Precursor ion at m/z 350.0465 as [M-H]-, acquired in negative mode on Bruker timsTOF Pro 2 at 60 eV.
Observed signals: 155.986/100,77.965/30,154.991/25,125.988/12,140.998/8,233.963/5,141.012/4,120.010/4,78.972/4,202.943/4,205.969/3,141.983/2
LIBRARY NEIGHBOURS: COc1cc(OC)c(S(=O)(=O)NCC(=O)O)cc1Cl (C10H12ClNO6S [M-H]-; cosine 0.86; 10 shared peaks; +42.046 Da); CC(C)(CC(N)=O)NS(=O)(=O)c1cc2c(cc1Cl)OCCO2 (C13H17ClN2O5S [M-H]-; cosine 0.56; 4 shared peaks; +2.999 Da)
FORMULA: C13H18ClNO6S
GROUPS: carboxylic acid, methoxy, sulfonamide, benzene ring, aryl chloride
SMILES: COc1cc(OC)c(S(=O)(=O)NC(C(=O)O)C(C)C)cc1Cl
